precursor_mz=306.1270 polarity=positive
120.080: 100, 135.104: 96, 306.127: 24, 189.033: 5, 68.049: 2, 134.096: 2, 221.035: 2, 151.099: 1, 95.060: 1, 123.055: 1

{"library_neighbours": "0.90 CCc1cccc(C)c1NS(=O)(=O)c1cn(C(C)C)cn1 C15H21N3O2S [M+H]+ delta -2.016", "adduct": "[M+H]+", "candidate_formulas": "C15H19N3O2S (-0.2 ppm), C11H22ClF2NO4 (-2.7 ppm), C10H22F3N3S2 (-3.3 ppm), C17H20ClNO2 (+4.8 ppm); 22 CHNOPSFCl formulas within 5 ppm", "formula": "C15H19N3O2S", "fragments": "135.104 C9H13N+; 120.080 C8H10N+", "smiles": "CCc1cccc(C)c1NS(=O)(=O)c1cnc2n1CCC2", "instrument": "Orbitrap ID-X", "collision_energy": "merged NCE 20/30/60"}
